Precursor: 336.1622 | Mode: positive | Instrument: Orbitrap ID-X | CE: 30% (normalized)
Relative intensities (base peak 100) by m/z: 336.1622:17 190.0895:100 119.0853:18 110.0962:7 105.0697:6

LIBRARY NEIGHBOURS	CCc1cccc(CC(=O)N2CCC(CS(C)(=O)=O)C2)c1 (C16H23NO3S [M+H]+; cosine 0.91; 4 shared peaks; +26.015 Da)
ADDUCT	[M+H]+
FORMULA	C18H25NO3S
FRAGMENTS	190.0895 C8H16NO2S+; 119.0853 C9H11+; 110.0962 C7H12N+; 105.0697 C8H9+
SMILES	CS(=O)(=O)C1CC2CCC(C1)N2C(=O)CCc1ccccc1C
